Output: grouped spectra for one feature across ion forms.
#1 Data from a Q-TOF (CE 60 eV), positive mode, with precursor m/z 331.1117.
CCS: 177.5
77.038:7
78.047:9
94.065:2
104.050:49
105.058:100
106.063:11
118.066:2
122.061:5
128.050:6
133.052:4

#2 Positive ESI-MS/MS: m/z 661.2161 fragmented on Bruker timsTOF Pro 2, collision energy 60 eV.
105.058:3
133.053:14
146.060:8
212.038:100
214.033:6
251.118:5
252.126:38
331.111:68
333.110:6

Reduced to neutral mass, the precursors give 330.1044 from 331.1117 as [M+H]+; 330.1044 from 661.2161 as [2M+H]+.
Question: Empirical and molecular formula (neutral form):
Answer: C17H18N2O3S
Question: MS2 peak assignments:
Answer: from the [M+H]+ precursor, 128.050 C9H6N+, 105.058 C7H7N+, 104.050 C7H6N+, 78.047 C6H6+, 77.038 C6H5+
Question: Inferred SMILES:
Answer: Cc1ccc(C(=O)N2CCc3ccccc32)cc1NS(C)(=O)=O
